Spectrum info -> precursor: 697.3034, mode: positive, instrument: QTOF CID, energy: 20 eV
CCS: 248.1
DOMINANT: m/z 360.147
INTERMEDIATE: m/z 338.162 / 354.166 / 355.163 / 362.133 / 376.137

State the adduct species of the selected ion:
[2M+Na]+
What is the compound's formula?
C17H24ClN3O2
